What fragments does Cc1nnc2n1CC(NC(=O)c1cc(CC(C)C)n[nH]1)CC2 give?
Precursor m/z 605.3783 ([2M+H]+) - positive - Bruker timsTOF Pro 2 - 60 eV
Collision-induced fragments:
136.0849(38%)
151.0884(28%)
154.1001(15%)
172.1123(5%)
303.1947(100%)
Collision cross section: 259.1
